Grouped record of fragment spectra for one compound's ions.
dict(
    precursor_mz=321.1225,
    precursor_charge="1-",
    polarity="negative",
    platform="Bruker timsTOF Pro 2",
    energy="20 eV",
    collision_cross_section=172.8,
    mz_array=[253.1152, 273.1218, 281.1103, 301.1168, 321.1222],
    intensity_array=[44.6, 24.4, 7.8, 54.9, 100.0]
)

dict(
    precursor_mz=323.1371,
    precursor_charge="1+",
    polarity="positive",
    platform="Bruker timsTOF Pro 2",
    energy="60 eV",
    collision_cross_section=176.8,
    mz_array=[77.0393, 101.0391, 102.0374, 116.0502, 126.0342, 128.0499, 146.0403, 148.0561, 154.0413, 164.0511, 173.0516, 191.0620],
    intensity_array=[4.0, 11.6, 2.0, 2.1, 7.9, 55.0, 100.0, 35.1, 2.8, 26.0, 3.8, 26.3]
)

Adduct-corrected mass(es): 322.1298 from 321.1225 as [M-H]-, 322.1298 from 323.1371 as [M+H]+.
Formula	C17H17F3N2O
Fragments	from the [M+H]+ precursor, 191.0620 C10H8FN2O+, 148.0561 C9H7FN+, 146.0403 C9H5FN+, 128.0499 C9H6N+, 126.0342 C9H4N+
Smiles	O=C(NC1(C(F)F)CCCCC1)c1cnc2c(F)cccc2c1
